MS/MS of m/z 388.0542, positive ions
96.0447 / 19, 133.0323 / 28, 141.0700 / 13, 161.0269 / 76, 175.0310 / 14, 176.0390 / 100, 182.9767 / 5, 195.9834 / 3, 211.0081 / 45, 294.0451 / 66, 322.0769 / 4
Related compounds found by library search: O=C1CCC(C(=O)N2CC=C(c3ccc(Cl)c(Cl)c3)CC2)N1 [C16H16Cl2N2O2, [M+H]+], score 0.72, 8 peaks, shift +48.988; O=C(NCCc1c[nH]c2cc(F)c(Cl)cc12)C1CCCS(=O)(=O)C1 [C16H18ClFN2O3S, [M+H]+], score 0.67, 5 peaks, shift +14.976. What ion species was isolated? [M+H]+. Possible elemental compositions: C17H19Cl2NO3S (+1.7 ppm), C10H12F3N5O6S (+2.3 ppm), C14H14ClF4NO5 (-7.1 ppm), C10H9F4N5O7 (+8.0 ppm); 189 CHNOPSFCl formulas within 10 ppm. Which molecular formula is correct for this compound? C17H19Cl2NO3S. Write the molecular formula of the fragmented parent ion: C17H20Cl2NO3S+. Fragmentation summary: 294.0451 C15H14Cl2NO+; 176.0390 C6H10NO3S+; 161.0269 C6H9O3S+. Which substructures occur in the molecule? amide; sulfone; benzene ring; aryl chloride. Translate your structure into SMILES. O=C(CC1CCS(=O)(=O)C1)N1CC=C(c2ccc(Cl)c(Cl)c2)CC1. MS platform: Bruker timsTOF Pro 2. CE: 40 eV. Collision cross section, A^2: 194.2.
